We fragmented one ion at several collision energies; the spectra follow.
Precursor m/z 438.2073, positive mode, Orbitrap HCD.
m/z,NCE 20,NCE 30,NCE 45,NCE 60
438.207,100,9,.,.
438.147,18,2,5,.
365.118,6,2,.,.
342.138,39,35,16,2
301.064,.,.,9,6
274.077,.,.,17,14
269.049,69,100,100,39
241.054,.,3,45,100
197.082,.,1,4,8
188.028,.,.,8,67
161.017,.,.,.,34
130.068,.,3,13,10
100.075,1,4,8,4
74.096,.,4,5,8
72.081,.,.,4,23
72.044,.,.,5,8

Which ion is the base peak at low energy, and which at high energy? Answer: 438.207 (C22H28N7OS+) and 241.054 (C12H9N4S+), respectively.
How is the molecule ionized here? [M+H]+
Assign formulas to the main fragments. 342.138 C17H20N5OS+, 269.049 C13H9N4OS+, 241.054 C12H9N4S+, 130.068 C6H12NS+, 72.081 C4H10N+
Formula: C22H27N7OS
Assigned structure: CCN(CC)C(=O)CSc1nc2ccccc2c2nc(CCn3nc(C)cc3C)nn12
